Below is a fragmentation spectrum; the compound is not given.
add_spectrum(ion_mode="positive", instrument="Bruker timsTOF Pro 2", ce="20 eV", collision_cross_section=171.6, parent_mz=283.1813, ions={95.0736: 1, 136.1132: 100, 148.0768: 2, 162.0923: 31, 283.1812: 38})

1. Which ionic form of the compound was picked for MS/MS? [M+H]+
2. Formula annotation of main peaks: 162.0923 C10H12NO+, 136.1132 C9H14N+
3. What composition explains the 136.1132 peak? C9H14N+
4. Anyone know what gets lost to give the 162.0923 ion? C8H11N
5. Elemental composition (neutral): C18H22N2O
6. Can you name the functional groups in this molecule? amide, benzene ring
7. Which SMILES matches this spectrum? O=C(Nc1ccc(C)cc1C)c1cc(C)n(C2CC2)c1C
